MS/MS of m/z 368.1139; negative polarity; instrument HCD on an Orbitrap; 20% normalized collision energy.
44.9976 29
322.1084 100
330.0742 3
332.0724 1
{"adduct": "[M+HCOO]-", "neutral_mass": "323.1158", "candidate_formulas": "C19H17NO4 (-0.2 ppm), C9H15F2N7O4 (+1.0 ppm), C11H21N3O6S (+1.8 ppm); 26 CHNOPSFCl formulas within 5 ppm", "formula": "C19H17NO4", "neutral_losses": "CH2O2 (formic acid from the adduct) to 322.1084", "class": "Phenylpropanoids and polyketides / 2-arylbenzofuran flavonoids", "smiles": "O=C(c1c(-c2ccccc2)oc2ccc(O)cc12)N1CCOCC1"}
